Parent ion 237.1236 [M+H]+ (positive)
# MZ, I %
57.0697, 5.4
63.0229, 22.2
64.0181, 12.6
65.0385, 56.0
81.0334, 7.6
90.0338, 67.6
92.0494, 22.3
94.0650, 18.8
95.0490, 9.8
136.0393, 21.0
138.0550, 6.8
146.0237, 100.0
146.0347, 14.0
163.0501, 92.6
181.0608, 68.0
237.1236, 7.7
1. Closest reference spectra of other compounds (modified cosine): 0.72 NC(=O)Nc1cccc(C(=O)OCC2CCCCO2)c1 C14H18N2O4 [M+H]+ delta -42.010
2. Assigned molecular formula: C12H16N2O3
3. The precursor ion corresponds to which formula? C12H17N2O3+
4. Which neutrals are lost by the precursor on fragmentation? C4H8 (butene) to 181.0608
5. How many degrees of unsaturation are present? 6
6. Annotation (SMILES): CC(C)(C)NC(=O)Nc1cccc(C(=O)O)c1
7. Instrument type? Orbitrap ID-X, MSn scans merged into one pseudo-MS2
8. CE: merged NCE 20/30/40/60
